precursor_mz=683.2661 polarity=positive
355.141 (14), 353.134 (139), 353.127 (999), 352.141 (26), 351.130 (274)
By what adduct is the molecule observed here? [2M+Na]+. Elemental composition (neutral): C18H19FN2O3. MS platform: Bruker timsTOF Pro 2. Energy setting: 20 eV. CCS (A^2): 248.3.
